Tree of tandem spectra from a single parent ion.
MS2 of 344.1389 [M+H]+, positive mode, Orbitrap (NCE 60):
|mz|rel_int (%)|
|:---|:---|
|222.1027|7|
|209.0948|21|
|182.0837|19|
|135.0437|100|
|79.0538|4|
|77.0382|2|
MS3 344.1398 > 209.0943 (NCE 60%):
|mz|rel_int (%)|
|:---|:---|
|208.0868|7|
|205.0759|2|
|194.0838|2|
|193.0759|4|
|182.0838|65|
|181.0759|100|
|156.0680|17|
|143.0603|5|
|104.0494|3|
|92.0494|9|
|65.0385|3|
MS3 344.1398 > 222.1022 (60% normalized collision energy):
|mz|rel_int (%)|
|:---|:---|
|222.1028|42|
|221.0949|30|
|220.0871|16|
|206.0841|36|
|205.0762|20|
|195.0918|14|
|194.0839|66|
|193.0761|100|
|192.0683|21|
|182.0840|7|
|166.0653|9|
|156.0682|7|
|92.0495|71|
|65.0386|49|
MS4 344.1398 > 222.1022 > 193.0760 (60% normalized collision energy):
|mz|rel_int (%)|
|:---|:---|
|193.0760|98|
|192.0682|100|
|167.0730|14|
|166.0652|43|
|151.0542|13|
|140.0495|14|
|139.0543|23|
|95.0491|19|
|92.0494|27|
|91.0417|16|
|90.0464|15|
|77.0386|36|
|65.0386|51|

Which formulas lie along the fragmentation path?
C21H18N3O2+ -(C8H7O2)-> C13H11N3+
C21H18N3O2+ -(C7H6O2)-> C14H12N3+ -(CH3N)-> C13H9N2+
Question: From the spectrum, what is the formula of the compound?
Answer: C21H17N3O2
Question: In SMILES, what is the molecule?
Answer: c1cc(NCc2ccc3c(c2)OCO3)cc(-c2nc3ccccc3[nH]2)c1
Question: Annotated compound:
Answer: 3-(1H-benzimidazol-2-yl)-N-(1,3-benzodioxol-5-ylmethyl)aniline
